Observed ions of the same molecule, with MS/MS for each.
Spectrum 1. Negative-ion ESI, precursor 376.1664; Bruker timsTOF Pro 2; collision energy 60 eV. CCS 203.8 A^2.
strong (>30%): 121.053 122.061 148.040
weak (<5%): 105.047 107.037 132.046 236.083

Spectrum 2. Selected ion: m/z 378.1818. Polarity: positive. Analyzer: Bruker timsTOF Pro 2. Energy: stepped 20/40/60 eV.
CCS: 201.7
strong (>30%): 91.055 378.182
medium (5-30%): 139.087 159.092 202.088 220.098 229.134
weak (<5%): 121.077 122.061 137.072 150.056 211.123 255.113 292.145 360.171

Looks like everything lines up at 377.1737 from 376.1664 as [M-H]-; 377.1745 from 378.1818 as [M+H]+ neutral.
formula	C22H23N3O3
fragments	from the [M+H]+ precursor, 229.134 C14H17N2O+; 220.098 C12H14NO3+; 202.088 C12H12NO2+; 139.087 C7H11N2O+; 91.055 C7H7+
smiles	Cc1ccc(NC(=O)C2CCOC2c2cnn(Cc3ccccc3)c2)c(O)c1
